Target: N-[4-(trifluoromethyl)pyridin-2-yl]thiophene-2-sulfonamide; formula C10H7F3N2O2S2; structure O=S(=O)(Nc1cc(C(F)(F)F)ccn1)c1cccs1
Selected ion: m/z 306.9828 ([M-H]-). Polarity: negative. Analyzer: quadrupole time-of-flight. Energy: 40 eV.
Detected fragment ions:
MZ 77.9660 intensity 11; MZ 96.9991 intensity 29; MZ 159.0180 intensity 100; MZ 183.0017 intensity 33; MZ 216.0090 intensity 28; MZ 223.0145 intensity 65; MZ 243.0204 intensity 34; MZ 306.9840 intensity 54
